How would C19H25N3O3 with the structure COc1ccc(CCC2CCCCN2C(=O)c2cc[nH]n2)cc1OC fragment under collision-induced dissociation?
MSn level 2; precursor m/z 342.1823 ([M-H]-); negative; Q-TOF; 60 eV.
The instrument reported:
strong (>30%): 134.037
medium (5-30%): 121.030 93.034
weak (<5%): 149.061 218.117 106.042 94.017 176.084 217.112 119.050 161.061
